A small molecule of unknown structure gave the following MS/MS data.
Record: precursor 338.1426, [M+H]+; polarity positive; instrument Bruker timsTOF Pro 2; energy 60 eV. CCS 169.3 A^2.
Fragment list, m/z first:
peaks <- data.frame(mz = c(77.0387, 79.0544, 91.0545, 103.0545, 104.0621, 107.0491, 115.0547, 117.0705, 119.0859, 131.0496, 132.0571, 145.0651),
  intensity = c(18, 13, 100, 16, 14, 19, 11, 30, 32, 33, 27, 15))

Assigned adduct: [M+H]+. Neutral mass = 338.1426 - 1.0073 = 337.1353 Da.
Accurate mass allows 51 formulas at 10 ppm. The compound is C17H23NO4S (+1.6 ppm, 7 rings plus double bonds).
With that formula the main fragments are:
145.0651 C10H9O+, loss of C7H15NO3S
132.0571 C9H8O+, loss of C8H16NO3S
131.0496 C9H7O+, loss of C8H17NO3S
119.0859 C9H11+, loss of C8H13NO4S
117.0705 C9H9+, loss of C8H15NO4S
107.0491 C7H7O+, loss of C10H17NO3S
103.0545 C8H7+, loss of C9H17NO4S
91.0545 C7H7+, loss of C10H17NO4S; benzyl/tropylium
77.0387 C6H5+, loss of C11H19NO4S; phenyl
Verdict: CC1(C)Cc2cccc(S(=O)(=O)N3CCOCC34CCC4)c2O1 (formula C17H23NO4S).
